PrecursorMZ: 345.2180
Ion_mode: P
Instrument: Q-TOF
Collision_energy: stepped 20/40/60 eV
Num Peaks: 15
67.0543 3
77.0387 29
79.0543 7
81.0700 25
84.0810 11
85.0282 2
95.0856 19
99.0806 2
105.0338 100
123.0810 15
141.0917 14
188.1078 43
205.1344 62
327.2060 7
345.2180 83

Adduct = [M+H]+
Precursor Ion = C20H29N2O3+
Formula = C20H28N2O3
Rdbe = 8
Groups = amide; benzene ring; piperidine
Smiles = CC1CCC(CCC(=O)NC2CCCN(C(=O)c3ccccc3)C2)O1
